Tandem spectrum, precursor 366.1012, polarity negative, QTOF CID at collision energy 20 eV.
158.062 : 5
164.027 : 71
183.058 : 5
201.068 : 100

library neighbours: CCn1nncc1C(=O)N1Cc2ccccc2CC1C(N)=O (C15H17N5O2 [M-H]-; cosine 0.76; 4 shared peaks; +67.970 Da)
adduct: [M-H]-
formula: C20H18ClN3O2
precursor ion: C20H17ClN3O2-
groups: amide; benzene ring; indole; aryl chloride
smiles: Cn1c(C(=O)N2Cc3ccccc3CC2C(N)=O)c(Cl)c2ccccc21
name: (3S)-2-(3-chloro-1-methyl-1H-indole-2-carbonyl)-1,2,3,4-tetrahydroisoquinoline-3-carboxamide
